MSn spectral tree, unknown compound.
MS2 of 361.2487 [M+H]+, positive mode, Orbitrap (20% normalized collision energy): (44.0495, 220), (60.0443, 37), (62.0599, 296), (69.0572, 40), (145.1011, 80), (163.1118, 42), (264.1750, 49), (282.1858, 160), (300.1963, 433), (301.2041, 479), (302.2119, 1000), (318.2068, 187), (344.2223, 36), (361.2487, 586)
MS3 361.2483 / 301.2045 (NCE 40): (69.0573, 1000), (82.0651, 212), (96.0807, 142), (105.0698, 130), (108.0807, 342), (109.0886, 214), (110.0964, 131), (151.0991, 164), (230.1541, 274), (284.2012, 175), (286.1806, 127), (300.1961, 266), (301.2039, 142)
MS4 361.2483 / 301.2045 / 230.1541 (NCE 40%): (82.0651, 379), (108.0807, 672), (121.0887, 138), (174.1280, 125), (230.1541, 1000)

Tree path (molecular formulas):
C21H33N2O3+, minus C2H6NO gives C19H27NO2+, minus C4H7O gives C15H20NO+
{"formula": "C21H32N2O3", "class": "Androstane steroids", "name": "Istaroxime", "smiles": "CC12CCC3C(CC(=O)C4CC(=NOCCN)CCC43C)C1CCC2=O"}
